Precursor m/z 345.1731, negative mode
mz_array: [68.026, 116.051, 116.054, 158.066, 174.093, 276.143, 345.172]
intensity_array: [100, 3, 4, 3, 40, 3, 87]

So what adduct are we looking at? [M-H]-
Which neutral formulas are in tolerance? C9H25F2N8O2P (-0.7 ppm), C21H22N4O (+2.9 ppm), C15H24F2N4O3 (-3.7 ppm), C12H28ClFN4O4 (+6.0 ppm); 43 CHNOPSFCl formulas within 10 ppm
Formula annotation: C21H22N4O
Which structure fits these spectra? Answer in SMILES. Cc1ccccc1C1CC1C(=O)NCc1ccccc1Cn1cncn1
MS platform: Bruker timsTOF Pro 2
CE: 20 eV
Collision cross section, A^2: 187.4
